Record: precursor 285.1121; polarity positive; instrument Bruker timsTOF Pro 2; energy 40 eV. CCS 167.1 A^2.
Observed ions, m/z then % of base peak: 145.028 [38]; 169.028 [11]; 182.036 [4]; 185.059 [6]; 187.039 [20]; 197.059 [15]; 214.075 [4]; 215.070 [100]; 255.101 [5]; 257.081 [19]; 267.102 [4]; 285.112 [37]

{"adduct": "[M+H]+", "neutral_mass": "284.1040", "precursor_ion": "C12H18ClN4O2+", "formula": "C12H17ClN4O2", "rdbe": "6", "groups": "aniline nitrogen; pyrimidine; aryl chloride", "smiles": "Clc1cnc(NC2CCOC2)nc1NC1CCOC1"}
